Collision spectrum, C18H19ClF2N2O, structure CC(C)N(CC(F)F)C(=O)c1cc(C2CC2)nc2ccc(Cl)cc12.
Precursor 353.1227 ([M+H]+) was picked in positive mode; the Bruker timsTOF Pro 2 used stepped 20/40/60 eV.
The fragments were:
Peak m/z	162.011	167.074	168.081	202.043	203.050	204.058	220.054	236.065	263.076	291.071	311.077	353.125
norm. int.	4.0	7.2	3.8	5.8	25.4	15.7	3.5	4.9	4.9	3.3	55.7	100.0
